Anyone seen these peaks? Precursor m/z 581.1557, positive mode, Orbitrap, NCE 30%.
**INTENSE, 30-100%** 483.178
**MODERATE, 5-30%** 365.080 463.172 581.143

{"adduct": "[M+H]+", "candidate_formulas": "C23H26FN6O9P (+0.2 ppm), C18H33Cl2F2N8O3PS (+0.9 ppm), C24H30FN6O4PS2 (-1.3 ppm); 418 CHNOPSFCl formulas within 5 ppm", "formula": "C23H26FN6O9P", "fragments": "483.178 C23H24FN6O5+; 463.172 C23H23N6O5+", "class": "Benzenoids > Benzene and substituted derivatives > Aniline and substituted anilines", "name": "Fostamatinib", "smiles": "COc1cc(Nc2ncc(F)c(Nc3ccc4c(n3)N(COP(=O)(O)O)C(=O)C(C)(C)O4)n2)cc(OC)c1OC"}
